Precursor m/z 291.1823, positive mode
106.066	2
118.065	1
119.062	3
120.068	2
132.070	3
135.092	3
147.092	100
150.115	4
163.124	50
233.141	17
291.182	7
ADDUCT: [M+H]+
NEUTRAL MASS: 290.1743
FORMULA: C15H22N4O2
FRAGMENTS: 233.141 C12H17N4O+, 163.124 C10H15N2+, 147.092 C9H11N2+
SMILES: COC(C)c1noc(CN(C)c2ccccc2N(C)C)n1
INSTRUMENT: Bruker timsTOF Pro 2
COLLISION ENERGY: 20/40/60 eV combined
CCS: 163.2
